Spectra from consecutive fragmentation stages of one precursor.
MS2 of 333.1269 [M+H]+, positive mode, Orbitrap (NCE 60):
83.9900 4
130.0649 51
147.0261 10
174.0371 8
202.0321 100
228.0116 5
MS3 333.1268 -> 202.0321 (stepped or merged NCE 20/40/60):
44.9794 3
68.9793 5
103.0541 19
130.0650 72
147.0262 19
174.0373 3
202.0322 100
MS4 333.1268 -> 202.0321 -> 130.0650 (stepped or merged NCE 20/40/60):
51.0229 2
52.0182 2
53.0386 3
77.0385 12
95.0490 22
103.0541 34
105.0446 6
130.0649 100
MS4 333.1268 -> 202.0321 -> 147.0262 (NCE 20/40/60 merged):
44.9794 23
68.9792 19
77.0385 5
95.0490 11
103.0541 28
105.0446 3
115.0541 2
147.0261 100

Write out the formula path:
C17H21N2O3S+ -(C6H13NO2)-> C11H8NOS+ -(C2HNO)-> C9H7S+
Q: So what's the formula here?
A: C17H20N2O3S
Q: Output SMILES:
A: CCCNC(=O)Nc1cc(-c2ccccc2)sc1C(=O)OCC
